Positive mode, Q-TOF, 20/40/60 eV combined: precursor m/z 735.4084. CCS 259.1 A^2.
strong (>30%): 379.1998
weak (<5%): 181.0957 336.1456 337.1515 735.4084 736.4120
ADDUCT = [2M+Na]+
FORMULA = C21H28N2O3
SMILES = COC1CCN(C(=O)NCc2c(OC(C)C)ccc3ccccc23)CC1
